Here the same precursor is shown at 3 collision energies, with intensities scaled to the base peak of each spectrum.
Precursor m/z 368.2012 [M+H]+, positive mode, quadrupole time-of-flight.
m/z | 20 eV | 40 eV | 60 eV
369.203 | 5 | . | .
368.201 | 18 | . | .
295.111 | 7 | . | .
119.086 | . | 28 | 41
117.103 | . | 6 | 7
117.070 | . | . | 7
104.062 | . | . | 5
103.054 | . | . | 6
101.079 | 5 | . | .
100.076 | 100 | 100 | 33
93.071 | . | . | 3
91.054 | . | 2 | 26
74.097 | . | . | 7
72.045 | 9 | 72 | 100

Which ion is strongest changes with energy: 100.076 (C5H10NO+) at the low end, 72.045 (C3H6NO+) at the high end.
Formula: C18H29N3O3S
Smiles: CCN(CC)C(=O)N1CCN(S(=O)(=O)c2c(C)cc(C)cc2C)CC1
